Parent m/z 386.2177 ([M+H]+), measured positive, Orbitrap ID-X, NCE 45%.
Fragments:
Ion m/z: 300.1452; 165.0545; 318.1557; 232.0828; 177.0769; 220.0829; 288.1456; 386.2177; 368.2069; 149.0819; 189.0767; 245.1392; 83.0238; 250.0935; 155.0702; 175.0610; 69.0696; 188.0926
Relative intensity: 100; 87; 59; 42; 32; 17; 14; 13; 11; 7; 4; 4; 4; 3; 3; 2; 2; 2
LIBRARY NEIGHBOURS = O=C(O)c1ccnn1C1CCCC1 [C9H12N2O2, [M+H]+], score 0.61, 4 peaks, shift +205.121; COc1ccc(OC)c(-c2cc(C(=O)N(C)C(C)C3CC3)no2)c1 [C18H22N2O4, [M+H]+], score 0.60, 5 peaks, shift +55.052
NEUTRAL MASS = 385.2114
FORMULA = C20H27N5O3
FRAGMENTS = 368.2069 C20H26N5O2+; 318.1557 C15H20N5O3+; 300.1452 C15H18N5O2+; 288.1456 C14H18N5O2+; 232.0828 C10H10N5O2+; 220.0829 C9H10N5O2+
RDBE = 10
GROUPS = ketone; imidazole; pyrimidine
SMILES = Cc1cn2c3c(=O)n(CC(=O)C(C)(C)C)c(=O)n(C)c3nc2n1C1CCCC1
